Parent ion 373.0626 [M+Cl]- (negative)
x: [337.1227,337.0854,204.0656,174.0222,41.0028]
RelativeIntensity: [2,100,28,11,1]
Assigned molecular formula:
C15H18N2O5S
Neutral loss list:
ClH (hydrogen chloride) to 337.0854
Proposed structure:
C1CC1S(=O)(=O)N1CC(C(=O)Nc2ccc(C(=O)OC)cc2)C1
Instrument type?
Orbitrap ID-X
Collision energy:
NCE 20%
